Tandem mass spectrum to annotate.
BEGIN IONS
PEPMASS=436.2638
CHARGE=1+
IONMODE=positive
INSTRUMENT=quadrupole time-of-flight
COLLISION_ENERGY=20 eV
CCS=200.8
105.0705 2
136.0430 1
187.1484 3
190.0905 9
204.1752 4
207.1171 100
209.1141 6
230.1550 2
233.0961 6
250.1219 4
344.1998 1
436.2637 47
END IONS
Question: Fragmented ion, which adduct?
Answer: [M+H]+
Question: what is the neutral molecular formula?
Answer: C23H37N3O3S
Question: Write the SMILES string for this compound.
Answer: CCCS(=O)(=O)N1CCC(NC(=O)NCC2(c3ccccc3C)CCCCC2)CC1
